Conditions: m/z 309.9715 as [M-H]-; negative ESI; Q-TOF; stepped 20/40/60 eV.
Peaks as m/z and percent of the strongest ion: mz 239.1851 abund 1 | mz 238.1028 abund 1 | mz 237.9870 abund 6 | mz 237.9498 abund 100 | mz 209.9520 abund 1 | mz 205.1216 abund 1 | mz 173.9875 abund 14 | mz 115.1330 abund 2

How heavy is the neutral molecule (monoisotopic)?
310.9786
Ion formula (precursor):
C10H10Cl2NO4S-
Composition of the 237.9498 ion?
C7H6Cl2NO2S-
Which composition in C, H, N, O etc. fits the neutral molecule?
C10H11Cl2NO4S
Anyone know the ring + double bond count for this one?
5
Best-matching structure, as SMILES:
CN(CCC(=O)O)S(=O)(=O)c1cc(Cl)ccc1Cl
